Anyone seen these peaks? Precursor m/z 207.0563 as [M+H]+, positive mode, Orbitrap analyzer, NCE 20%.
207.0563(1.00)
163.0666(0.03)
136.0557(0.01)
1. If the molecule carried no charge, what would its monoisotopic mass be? 206.0492
2. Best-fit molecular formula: C10H7FN2O2
3. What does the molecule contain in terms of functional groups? carboxylic acid; benzene ring; imidazole; aryl fluoride
4. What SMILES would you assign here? O=C(O)c1cncn1-c1ccc(F)cc1
